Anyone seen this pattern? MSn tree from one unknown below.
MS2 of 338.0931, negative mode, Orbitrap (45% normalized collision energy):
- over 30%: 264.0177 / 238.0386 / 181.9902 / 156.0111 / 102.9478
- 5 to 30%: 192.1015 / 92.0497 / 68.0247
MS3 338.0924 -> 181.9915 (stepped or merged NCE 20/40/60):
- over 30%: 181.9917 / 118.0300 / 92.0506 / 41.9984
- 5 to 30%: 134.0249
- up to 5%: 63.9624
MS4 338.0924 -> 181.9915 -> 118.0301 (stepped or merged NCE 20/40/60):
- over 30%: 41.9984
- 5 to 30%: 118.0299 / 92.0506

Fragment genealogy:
C13H16N5O4S- -(C6H12N4O)-> C7H4NO3S- -(O2S)-> C7H4NO-
What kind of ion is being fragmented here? [M-H]-. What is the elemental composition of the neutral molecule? C13H17N5O4S. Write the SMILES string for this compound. CCCCOC(=O)Nc1ccc(S(=O)(=O)Nn2cnnc2)cc1.
